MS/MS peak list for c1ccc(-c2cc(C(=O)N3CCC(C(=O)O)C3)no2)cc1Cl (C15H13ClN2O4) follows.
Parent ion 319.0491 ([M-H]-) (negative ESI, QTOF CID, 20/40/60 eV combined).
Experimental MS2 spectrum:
strong (>30%): 178.007 [C9H5ClNO-]
medium (5-30%): 65.999 [C3NO-] 135.997 319.050 [C15H12ClN2O4-]
weak (<5%): 142.029 [C9H4NO-]
CCS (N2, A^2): 177.2
